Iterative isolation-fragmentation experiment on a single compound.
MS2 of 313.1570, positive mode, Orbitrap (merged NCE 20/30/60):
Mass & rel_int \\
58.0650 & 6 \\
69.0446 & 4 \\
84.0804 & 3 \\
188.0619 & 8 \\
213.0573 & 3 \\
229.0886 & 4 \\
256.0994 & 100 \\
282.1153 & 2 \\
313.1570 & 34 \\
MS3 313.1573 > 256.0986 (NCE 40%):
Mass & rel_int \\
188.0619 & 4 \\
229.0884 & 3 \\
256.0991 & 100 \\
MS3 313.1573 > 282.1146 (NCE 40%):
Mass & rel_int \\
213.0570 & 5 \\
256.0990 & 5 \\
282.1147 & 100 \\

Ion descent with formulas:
C16H18FN6+ -(C3H7N)-> C13H11FN5+
C16H18FN6+ -(CH5N)-> C15H13FN5+
ADDUCT	[M+H]+
FORMULA	C16H17FN6
SMILES	CN1CCN(c2nc(N)c(C#N)c(-c3ccc(F)cc3)n2)CC1
